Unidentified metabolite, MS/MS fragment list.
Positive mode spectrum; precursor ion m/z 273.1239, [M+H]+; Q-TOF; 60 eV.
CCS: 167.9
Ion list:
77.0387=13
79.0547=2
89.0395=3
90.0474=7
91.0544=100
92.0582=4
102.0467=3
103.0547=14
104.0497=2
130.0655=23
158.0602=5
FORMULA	C15H16N2O3
SMILES	Cc1ccc(-c2cc(C(=O)N3CCC(O)C3)on2)cc1
